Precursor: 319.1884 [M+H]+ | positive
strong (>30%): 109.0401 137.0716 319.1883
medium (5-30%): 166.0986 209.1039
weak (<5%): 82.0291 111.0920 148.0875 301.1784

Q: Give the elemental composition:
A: C15H22N6O2
Q: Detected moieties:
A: amide; pyrazole
Q: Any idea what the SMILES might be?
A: CCn1cc(C(=O)NCC2CCC(c3nc(C)n[nH]3)O2)c(C)n1
Q: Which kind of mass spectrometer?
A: Bruker timsTOF Pro 2
Q: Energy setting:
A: 20/40/60 eV combined
Q: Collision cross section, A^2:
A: 179.5
